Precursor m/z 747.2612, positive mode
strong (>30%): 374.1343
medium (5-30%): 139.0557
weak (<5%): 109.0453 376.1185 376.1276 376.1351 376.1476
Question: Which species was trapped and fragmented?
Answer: [2M+H]+
Question: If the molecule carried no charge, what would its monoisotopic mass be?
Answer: 373.1260
Question: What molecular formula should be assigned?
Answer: C19H20FN3O2S
Question: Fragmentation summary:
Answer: 139.0557 C8H8FO+
Question: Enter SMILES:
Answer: c1ccc(-c2nnc(SCc3cc(F)ccc3OC)n2CC)c(OC)c1
Question: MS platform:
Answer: Bruker timsTOF Pro 2
Question: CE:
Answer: 40 eV
Question: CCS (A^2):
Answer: 265.6
